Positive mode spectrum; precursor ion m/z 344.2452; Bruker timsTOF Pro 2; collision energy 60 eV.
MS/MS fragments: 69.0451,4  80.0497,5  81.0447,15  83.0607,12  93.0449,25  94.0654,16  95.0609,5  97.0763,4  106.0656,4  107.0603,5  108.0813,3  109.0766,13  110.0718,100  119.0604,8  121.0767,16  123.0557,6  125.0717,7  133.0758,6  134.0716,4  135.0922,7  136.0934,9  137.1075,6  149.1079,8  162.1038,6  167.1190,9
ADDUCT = [M+H]+
FORMULA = C19H29N5O
GROUPS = aniline nitrogen, pyrazole
SMILES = CCn1cc(C2OCCC2CNc2cnn(C3CCCC3)c2C)cn1
